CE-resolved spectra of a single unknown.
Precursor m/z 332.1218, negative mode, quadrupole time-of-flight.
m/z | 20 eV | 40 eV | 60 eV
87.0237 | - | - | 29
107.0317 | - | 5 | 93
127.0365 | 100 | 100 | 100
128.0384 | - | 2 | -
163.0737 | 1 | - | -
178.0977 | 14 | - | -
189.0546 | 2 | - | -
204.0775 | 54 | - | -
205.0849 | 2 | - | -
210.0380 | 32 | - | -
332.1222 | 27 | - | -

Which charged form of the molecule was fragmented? [M-H]-
Empirical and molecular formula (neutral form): C17H17F2N3O2
Predicted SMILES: CN(Cc1ccncc1)C(=O)CNC(=O)Cc1ccc(F)c(F)c1
